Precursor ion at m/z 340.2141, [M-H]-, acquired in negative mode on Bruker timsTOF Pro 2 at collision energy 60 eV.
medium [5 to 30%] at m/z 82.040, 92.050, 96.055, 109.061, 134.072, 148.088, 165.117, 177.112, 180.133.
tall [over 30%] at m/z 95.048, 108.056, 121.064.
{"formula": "C19H27N5O", "smiles": "Cc1nc(C2CCCCN2CC(=O)N(C)Cc2ccccc2C)n[nH]1"}
